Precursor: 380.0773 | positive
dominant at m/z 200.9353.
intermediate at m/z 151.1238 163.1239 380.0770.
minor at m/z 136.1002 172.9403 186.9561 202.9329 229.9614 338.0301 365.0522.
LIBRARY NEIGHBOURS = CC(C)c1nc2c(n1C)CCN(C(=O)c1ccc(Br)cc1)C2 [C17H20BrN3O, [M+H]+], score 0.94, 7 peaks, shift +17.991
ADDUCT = [M+H]+
FORMULA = C17H19BrFN3O
RDBE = 9
GROUPS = amide, benzene ring, imidazole, aryl fluoride, aryl bromide
SMILES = CC(C)c1nc2c(n1C)CCN(C(=O)c1ccc(F)cc1Br)C2
INSTRUMENT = Bruker timsTOF Pro 2
COLLISION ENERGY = 40 eV
CCS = 180.4
